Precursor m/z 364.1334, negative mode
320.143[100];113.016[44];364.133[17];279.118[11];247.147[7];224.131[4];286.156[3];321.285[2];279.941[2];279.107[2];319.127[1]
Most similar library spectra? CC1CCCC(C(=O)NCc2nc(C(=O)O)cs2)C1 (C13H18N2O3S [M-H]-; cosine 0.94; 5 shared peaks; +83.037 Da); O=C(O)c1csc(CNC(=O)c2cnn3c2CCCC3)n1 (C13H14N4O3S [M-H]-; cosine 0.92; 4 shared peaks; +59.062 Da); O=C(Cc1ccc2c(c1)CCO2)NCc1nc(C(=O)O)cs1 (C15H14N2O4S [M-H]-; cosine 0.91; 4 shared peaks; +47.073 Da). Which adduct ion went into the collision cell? [M-H]-. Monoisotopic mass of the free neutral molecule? 365.1409. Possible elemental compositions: C17H23N3O4S (-0.7 ppm), C11H24N7O3PS (+2.1 ppm), C12H26F2NO7P (-2.2 ppm), C16H21FN5O2P (-2.8 ppm); 80 CHNOPSFCl formulas within 10 ppm. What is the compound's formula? C17H23N3O4S. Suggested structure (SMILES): O=C(O)c1csc(CNC(=O)C2CC(=O)N(C3CCCCCC3)C2)n1. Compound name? 2-{[(1-cycloheptyl-5-oxopyrrolidin-3-yl)formamido]methyl}-1,3-thiazole-4-carboxylic acid. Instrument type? Bruker timsTOF Pro 2. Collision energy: stepped 20/40/60 eV. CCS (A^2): 194.4.
